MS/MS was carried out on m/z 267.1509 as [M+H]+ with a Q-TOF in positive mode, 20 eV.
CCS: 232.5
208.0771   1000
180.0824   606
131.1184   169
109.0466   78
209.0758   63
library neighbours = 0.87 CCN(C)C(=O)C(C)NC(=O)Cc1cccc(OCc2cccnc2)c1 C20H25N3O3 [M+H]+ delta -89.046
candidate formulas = C15H23O2P (+0.2 ppm), C14H19FN2O2 (+2.1 ppm), C11H20F2N2O3 (-2.2 ppm); 12 CHNOPSFCl formulas within 10 ppm
formula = C14H19FN2O2
precursor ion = C14H20FN2O2+
diagnostic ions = 109.0466 = fluorobenzyl
rdbe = 6
smiles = CC(C)NC(=O)CN(C)C(=O)Cc1ccc(F)cc1
